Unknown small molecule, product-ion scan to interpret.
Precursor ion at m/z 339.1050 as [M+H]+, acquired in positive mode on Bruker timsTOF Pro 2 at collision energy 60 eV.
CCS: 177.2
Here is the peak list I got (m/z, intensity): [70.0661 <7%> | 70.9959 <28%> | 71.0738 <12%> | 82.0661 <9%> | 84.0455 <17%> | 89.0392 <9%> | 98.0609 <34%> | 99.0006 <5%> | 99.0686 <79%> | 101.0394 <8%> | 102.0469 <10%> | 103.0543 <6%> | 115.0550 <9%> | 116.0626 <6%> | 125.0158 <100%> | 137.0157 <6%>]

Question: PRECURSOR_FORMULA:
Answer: C15H20ClN4OS+
Question: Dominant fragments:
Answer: 125.0158 C7H6Cl+, 115.0550 C9H7+, 102.0469 C8H6+, 98.0609 C5H8NO+, 89.0392 C7H5+, 84.0455 C4H6NO+, 82.0661 C5H8N+, 71.0738 C4H9N+
Question: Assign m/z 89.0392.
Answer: C7H5+
Question: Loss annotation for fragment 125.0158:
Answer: C8H14N4OS
Question: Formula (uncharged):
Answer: C15H19ClN4OS
Question: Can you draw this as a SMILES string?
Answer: s1cc(CNC(c2ccc(Cl)cc2)C2CN(C)CCO2)nn1
